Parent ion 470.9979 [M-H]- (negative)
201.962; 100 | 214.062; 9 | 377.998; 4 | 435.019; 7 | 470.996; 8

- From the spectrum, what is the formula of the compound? C19H14BrClN6O2
- MS2 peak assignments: 435.019 C19H12BrN6O2-, 377.998 C17H9BrN5O-, 214.062 C11H8N3O2-
- Proposed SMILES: CNC(=O)c1cc(C#N)cc(C)c1NC(=O)c1cc(Br)nn1-c1ncccc1Cl
- Name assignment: Cyantraniliprole
- MS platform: Orbitrap ID-X
- Collision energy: NCE 15
